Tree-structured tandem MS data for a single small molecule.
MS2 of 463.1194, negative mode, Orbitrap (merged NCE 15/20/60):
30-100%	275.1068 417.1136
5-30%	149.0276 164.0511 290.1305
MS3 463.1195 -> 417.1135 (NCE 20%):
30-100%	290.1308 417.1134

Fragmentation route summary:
C21H21ClFN4O5- -(CH2O2)-> C20H19ClFN4O3-
{"adduct": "[M+HCOO]-", "formula": "C20H20ClFN4O3", "smiles": "COc1ccc(F)c2[nH]c(C(=O)NC3CCN(C(=O)c4cc(Cl)c[nH]4)CC3)cc12"}
